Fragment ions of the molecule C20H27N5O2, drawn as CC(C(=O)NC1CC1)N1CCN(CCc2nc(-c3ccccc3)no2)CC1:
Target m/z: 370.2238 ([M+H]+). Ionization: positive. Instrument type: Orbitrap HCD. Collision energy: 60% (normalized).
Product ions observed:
98.0838, 1000 C5H10N2+ / 125.1073, 395 C7H13N2+ / 82.0650, 117 C5H8N+ / 113.1073, 112 C6H13N2+ / 173.1069, 89 / 97.0760, 82 C5H9N2+ / 70.0650, 53 C4H8N+ / 84.0807, 52 C5H10N+ / 83.0603, 46 C4H7N2+ / 134.0962, 32 / 136.0758, 31 C8H10NO+ / 145.0397, 29 C8H5N2O+ / 68.0494, 28 C4H6N+ / 56.0494, 26 C3H6N+ / 58.0650, 25 C3H8N+ / 123.0549, 24 C6H7N2O+
